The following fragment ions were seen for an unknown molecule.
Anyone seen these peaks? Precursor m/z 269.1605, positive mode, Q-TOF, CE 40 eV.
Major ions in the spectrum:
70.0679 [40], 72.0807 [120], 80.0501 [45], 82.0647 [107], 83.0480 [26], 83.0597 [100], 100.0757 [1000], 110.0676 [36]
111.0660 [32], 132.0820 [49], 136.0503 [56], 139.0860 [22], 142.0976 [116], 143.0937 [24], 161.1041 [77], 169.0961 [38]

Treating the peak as [M+H]+ leaves a neutral of 269.1605 - 1.0073 = 268.1532 Da.
11 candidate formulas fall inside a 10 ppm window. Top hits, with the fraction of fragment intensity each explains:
C10H22F2N4S -0.4 ppm, 74%
C12H20N4O3 -1.2 ppm, 96%
C10H25N2O4P -7.3 ppm, 75%
C10H19F3N4O +7.9 ppm, 84%
C8H16N10O +8.8 ppm, 89%
Fragment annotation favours C12H20N4O3, with a -1.2 ppm error and RDBE of 5.
Consistent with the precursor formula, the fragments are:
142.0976 C6H12N3O+, loss of C6H9NO2
136.0503 C6H6N3O+, loss of C6H15NO2
111.0660 C4H7N4+, loss of C8H14O3
100.0757 C5H10NO+, loss of C7H11N3O2
83.0597 C4H7N2+, loss of C8H14N2O3
82.0647 C5H8N+, loss of C7H13N3O3
80.0501 C5H6N+, loss of C7H15N3O3
72.0807 C4H10N+, loss of C8H11N3O3
Substructure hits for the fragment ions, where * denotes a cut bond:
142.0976 *Nc1cnn(CCOC)c1
136.0503 *CCn1cc(NC(*)=O)cn1
100.0757 *C1NCCOC1C
83.0597 *Cn1cc(*)cn1
On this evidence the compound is (2R,3S)-N-[1-(2-methoxyethyl)-1H-pyrazol-4-yl]-2-methylmorpholine-3-carboxamide (C12H20N4O3), SMILES COCCn1cc(NC(=O)C2NCCOC2C)cn1.
